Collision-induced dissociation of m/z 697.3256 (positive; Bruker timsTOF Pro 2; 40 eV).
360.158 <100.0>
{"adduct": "[2M+Na]+", "neutral_mass": "337.1678", "formula": "C21H23NO3", "precursor_ion": "C42H46N2NaO6+"}
